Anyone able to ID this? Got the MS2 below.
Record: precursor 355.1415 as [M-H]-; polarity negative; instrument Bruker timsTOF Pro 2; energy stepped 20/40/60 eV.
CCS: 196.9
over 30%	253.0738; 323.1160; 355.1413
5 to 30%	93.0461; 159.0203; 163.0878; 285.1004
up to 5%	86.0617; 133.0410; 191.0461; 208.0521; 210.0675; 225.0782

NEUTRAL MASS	356.1485
PRECURSOR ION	C18H19N4O4-
FRAGMENTS	323.1160 C17H15N4O3-; 285.1004 C14H13N4O3-; 253.0738 C13H9N4O2-; 159.0203 C8H3N2O2-; 93.0461 C5H5N2-
NEUTRAL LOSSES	CH4O (methanol) to 323.1160
FORMULA	C18H20N4O4
RDBE	11
GROUPS	amide, methoxy, carbamate, benzene ring, pyridine
SMILES	COC(=O)Nc1cccc(NC(=O)c2ccnc(NC(=O)C(C)C)c2)c1
